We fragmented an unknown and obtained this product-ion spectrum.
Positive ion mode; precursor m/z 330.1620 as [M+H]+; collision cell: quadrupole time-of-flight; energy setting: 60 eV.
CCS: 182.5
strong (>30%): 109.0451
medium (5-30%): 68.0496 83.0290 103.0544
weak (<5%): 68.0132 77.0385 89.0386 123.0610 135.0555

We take [M+H]+, so the intact neutral weighs 330.1620 - 1.0073 = 329.1547 Da.
Neutral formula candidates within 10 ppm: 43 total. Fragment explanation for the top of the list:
C11H20FN9S +0.3 ppm, 100%
C18H20FN3O2 +2.3 ppm, 100%
C13H18F3N7 -8.7 ppm, 100%
Fragments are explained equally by C18H20FN3O2 and C13H18F3N7; identified formula C18H20FN3O2 (+2.3 ppm, RDBE 10).
Taking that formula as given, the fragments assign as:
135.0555 C7H7N2O+, loss of C11H14FNO
123.0610 C8H8F+, loss of C10H13N3O2
109.0451 C7H6F+, loss of C11H15N3O2; fluorobenzyl
103.0544 C8H7+, loss of C10H14FN3O2
68.0496 C4H6N+, loss of C14H15FN2O2
These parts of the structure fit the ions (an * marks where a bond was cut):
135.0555 *c1cc(=O)[nH]c(C2CC2)n1
68.0496 *NCC(*)(C)C
Note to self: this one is CC(C)(CNC(=O)c1cc(=O)[nH]c(C2CC2)n1)c1ccccc1F, C18H20FN3O2.
